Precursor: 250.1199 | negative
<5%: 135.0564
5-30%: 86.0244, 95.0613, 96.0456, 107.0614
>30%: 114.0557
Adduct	[M-H]-
Neutral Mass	251.1270
Formula	C12H17N3O3
Smiles	Cc1cc(C)n(CC(=O)NC2(C(=O)O)CCC2)n1
Instrument	Bruker timsTOF Pro 2
Collision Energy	40 eV
Ccs	164.4
